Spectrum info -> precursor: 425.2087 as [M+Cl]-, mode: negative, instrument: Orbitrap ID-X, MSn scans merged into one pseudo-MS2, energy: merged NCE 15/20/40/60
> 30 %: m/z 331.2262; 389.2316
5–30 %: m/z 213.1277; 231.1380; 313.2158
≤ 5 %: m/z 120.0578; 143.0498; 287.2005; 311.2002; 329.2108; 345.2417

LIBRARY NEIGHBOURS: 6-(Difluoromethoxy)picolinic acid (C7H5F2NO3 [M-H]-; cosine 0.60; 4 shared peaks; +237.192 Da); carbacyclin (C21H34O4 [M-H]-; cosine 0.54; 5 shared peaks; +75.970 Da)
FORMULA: C23H34O5
FRAGMENTS: 389.2316 C23H33O5-; 331.2262 C21H31O3-; 313.2158 C21H29O2-; 231.1380 C15H19O2-; 213.1277 C15H17O-; 143.0498 C10H7O-
NEUTRAL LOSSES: ClH (hydrogen chloride) to 389.2316
RDBE: 7
NAME: Treprostinil
SMILES: CCCCCC(O)CCC1C(O)CC2Cc3c(cccc3OCC(=O)O)CC21
